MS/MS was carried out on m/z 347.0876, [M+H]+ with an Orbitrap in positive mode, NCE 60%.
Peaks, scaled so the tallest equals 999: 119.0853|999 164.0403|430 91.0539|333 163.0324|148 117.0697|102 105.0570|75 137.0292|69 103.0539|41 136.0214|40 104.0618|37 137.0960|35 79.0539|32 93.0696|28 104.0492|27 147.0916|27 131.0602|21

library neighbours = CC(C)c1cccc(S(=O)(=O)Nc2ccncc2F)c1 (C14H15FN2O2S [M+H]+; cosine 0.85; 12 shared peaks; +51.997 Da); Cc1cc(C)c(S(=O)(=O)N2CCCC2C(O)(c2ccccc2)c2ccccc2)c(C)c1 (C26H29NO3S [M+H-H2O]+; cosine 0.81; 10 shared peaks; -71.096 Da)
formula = C17H18N2O2S2
name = 2,4,6-trimethyl-N-(4-methyl-1,3-benzothiazol-2-yl)benzenesulfonamide
smiles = Cc1cc(C)c(S(=O)(=O)Nc2nc3c(C)cccc3s2)c(C)c1
